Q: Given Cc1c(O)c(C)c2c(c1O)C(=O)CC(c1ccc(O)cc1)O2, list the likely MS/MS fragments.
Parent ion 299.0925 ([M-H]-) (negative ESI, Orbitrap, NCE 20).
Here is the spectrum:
299.0910 100 C17H15O5-
179.0341 19 C9H7O4-
119.0496 4 C8H7O-
205.0495 3 C11H9O4-
